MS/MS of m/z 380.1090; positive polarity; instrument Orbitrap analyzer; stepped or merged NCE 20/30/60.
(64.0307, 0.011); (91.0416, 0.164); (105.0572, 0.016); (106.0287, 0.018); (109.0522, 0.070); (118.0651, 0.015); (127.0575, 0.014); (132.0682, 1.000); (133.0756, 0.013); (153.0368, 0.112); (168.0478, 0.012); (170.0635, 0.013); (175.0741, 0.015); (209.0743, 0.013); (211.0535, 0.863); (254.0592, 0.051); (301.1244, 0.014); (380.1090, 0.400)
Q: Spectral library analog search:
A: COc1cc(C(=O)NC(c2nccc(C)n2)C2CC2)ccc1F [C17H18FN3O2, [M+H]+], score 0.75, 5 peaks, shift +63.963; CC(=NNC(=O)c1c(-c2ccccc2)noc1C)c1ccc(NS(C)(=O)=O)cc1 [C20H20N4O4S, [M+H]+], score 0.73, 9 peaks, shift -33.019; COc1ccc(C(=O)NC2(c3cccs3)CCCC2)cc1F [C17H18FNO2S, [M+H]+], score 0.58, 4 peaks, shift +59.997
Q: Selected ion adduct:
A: [M+H]+
Q: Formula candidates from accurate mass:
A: C10H15F6N7S (+0.9 ppm), C17H21N3O3S2 (-1.9 ppm), C10H26N3O6PS2 (+4.4 ppm); 66 CHNOPSFCl formulas within 5 ppm
Q: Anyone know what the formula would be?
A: C17H21N3O3S2
Q: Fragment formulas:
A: 254.0592 C10H12N3O3S+, 211.0535 C9H11N2O2S+, 153.0368 C8H9OS+, 132.0682 C8H8N2+, 91.0416 C6H5N+
Q: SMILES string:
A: C(C)(=NNC(=O)c1csc(CCC)c1)c1ccc(NS(C)(=O)=O)cc1
